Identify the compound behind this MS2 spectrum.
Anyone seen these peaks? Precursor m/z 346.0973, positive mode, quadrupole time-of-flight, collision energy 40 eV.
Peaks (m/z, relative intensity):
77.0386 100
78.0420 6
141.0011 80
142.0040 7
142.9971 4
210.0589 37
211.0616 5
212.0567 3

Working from [M+H]+: M = 346.0973 - 1.0073 = 345.0900 Da.
87 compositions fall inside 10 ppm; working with C15H15N5O3S (+1.3 ppm; RDBE 11).
Fragment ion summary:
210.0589 C10H12NO2S+, loss of C5H4N4O
141.0011 C6H5O2S+, loss of C9H11N5O
77.0386 C6H5+, loss of C9H11N5O3S; phenyl
Substructure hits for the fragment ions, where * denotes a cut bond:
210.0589 *C1CCCN1S(=O)(=O)c1ccccc1
141.0011 *S(=O)(=O)c1ccccc1
77.0386 *c1ccccc1
Pretty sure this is 5-[(2R)-1-(benzenesulfonyl)pyrrolidin-2-yl]-3-(1H-pyrazol-3-yl)-1,2,4-oxadiazole, C15H15N5O3S, SMILES O=S(=O)(c1ccccc1)N1CCCC1c1nc(-c2cc[nH]n2)no1.
